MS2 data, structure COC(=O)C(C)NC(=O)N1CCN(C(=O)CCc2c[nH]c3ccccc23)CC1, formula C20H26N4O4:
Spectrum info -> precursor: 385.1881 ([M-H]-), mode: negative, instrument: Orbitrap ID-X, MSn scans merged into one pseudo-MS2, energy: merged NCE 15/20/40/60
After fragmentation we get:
353.1601: 12 C19H21N4O3-
256.1444: 100 C15H18N3O-
127.0872: 72 C6H11N2O-
125.0715: 11 C6H9N2O-
72.0451: 26 C3H6NO-
58.0294: 33 C2H4NO-
41.9982: 5 CNO-
41.0030: 16 C2HO-
